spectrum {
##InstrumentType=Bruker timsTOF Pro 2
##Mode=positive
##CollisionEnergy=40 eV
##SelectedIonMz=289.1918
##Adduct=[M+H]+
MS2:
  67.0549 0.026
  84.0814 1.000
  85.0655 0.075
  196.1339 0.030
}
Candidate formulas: C17H24N2O2 (+2.6 ppm), C12H24F4N2O (+7.1 ppm), C10H21FN8O (+7.9 ppm), C14H28N2O2S (-9.1 ppm); 11 CHNOPSFCl formulas within 10 ppm
Neutral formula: C17H24N2O2
Diagnostic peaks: 84.0814 = tetrahydropyridinium (piperidine type)
Any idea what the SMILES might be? c1cccc(NC2CCCN(C(=O)C3CCOCC3)C2)c1
